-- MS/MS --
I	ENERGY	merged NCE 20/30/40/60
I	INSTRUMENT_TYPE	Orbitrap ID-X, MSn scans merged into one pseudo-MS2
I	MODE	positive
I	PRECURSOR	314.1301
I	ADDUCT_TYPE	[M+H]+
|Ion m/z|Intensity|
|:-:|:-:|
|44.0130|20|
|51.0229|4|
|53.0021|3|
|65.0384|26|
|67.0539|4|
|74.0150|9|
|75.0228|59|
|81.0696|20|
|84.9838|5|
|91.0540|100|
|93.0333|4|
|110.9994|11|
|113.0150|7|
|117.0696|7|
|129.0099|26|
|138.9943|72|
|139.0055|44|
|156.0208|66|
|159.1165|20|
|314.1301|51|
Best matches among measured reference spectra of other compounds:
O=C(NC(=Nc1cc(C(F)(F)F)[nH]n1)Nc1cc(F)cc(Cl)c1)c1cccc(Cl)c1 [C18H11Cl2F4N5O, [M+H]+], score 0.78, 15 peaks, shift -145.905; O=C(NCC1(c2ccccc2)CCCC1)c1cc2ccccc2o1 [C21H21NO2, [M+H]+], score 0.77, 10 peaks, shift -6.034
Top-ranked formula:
C19H20ClNO
What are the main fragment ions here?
156.0208 C7H7ClNO+, 138.9943 C7H4ClO+, 91.0540 C7H7+, 75.0228 C6H3+, 65.0384 C5H5+
Q: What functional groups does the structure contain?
amide, benzene ring, aryl chloride
Suggested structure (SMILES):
O=C(NCC1(c2ccccc2)CCCC1)c1ccc(Cl)cc1
